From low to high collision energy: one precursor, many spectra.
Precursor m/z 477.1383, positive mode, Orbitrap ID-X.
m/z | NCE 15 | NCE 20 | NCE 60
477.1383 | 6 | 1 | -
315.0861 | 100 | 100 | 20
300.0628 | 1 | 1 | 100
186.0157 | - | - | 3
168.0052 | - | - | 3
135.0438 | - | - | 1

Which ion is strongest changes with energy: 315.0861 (C17H15O6+) at the low end, 300.0628 (C16H12O6+) at the high end.
So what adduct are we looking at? [M+H]+
Major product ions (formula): 315.0861 C17H15O6+, 300.0628 C16H12O6+
Candidate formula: C23H24O11
Q: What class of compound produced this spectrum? Flavonoids
What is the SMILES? COc1ccc(-c2cc(=O)c3c(O)c(OC)c(OC4OC(CO)C(O)C(O)C4O)cc3o2)cc1
Name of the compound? linaroside
